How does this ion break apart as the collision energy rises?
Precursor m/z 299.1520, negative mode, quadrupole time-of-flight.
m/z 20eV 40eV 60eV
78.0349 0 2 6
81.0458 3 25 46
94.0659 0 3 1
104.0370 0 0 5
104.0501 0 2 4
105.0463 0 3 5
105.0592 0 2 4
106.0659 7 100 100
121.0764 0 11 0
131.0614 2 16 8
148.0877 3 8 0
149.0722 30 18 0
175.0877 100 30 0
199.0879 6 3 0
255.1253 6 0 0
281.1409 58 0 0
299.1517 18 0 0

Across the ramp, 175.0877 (C10H11N2O-) is the base peak at the low end and 106.0659 (C7H8N-) at the high end.
{"adduct": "[M-H]-", "fragments": "281.1409 C16H17N4O-; 175.0877 C10H11N2O-; 149.0722 C8H9N2O-; 131.0614 C8H7N2-; 121.0764 C7H9N2-; 106.0659 C7H8N-; 81.0458 C4H5N2-", "formula": "C16H20N4O2", "smiles": "Cc1cnn(C2C(O)CC2NC(=O)c2[nH]ccc2C2CC2)c1", "name": "3-cyclopropyl-N-[(1S,2R,3R)-3-hydroxy-2-(4-methyl-1H-pyrazol-1-yl)cyclobutyl]-1H-pyrrole-2-carboxamide"}
